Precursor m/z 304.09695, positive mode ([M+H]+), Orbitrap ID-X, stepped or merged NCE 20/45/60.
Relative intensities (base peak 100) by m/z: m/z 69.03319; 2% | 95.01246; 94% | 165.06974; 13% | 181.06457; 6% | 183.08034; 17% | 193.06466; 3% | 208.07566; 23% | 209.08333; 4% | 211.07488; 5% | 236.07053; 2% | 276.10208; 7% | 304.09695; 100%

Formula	C19H13NO3
Smiles	O=C(Nc1ccc(-c2cc3ccccc3o2)cc1)c1ccco1
